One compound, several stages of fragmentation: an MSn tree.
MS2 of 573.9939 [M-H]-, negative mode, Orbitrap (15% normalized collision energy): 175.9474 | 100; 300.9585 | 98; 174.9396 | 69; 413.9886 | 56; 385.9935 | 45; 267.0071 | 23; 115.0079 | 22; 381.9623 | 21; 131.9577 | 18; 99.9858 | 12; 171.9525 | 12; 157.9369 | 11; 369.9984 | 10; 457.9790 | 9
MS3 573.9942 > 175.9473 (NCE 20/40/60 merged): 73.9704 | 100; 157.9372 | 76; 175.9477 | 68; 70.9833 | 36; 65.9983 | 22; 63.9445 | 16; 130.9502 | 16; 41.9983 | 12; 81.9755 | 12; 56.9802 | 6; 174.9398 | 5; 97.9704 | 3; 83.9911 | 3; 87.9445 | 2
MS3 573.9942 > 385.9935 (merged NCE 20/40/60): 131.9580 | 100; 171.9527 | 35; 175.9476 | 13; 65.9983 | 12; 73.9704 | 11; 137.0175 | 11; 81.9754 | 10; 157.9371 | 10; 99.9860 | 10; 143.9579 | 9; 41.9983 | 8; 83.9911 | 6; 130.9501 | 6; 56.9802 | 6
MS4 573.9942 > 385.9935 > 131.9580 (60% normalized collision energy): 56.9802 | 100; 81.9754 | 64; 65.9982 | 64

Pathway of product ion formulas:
C17H16N7O8S4- -(C13H14N6O5S2)-> C4H2NO3S2-
FORMULA	C17H17N7O8S4
SMILES	COC1(NC(=O)C2SC(=C(C(N)=O)C(=O)O)S2)C(=O)N2C(C(=O)O)=C(CSc3nnnn3C)CSC21
NAME	cefotetan
